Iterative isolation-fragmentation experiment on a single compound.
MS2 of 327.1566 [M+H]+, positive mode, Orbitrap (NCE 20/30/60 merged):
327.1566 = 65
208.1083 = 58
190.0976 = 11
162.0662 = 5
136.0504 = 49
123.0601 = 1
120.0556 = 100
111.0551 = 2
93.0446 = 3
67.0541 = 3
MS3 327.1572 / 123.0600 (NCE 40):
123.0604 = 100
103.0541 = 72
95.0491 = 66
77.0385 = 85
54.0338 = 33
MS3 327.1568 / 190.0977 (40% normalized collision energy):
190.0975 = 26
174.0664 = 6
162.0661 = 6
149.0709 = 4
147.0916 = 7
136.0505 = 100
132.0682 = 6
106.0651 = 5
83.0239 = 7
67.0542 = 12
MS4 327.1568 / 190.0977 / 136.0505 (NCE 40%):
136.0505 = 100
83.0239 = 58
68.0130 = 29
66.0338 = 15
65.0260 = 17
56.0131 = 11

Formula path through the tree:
C16H19N6O2+, minus C6H7N3O gives C10H12N3O+, minus C4H6 gives C6H6N3O+
FORMULA	C16H18N6O2
SMILES	Cn1nc(C2CCCOC2)cc1NC(=O)c1nccn2ccnc12
